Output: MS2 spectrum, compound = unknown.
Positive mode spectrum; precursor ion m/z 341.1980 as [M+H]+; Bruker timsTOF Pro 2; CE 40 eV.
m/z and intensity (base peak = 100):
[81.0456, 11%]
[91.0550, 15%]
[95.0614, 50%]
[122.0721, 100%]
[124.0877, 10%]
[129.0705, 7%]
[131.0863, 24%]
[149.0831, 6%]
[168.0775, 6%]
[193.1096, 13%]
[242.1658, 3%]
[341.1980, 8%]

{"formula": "C19H24N4O2", "smiles": "CNc1nc(C)cc(C(=O)N2CCOC(CCc3ccccc3)C2)n1"}
